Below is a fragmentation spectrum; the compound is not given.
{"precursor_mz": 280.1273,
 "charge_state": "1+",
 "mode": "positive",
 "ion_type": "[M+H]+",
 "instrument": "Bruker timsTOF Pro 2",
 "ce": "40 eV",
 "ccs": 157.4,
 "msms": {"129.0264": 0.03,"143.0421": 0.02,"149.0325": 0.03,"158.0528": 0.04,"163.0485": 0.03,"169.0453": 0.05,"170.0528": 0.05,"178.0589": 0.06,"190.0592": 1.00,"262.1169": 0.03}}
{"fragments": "262.1169 C11H15F3N3O+; 190.0592 C7H7F3N3+; 178.0589 C6H7F3N3+; 170.0528 C7H6F2N3+; 158.0528 C6H6F2N3+", "formula": "C11H16F3N3O2", "smiles": "CN(CC(C)(CO)CO)c1nccc(C(F)(F)F)n1"}
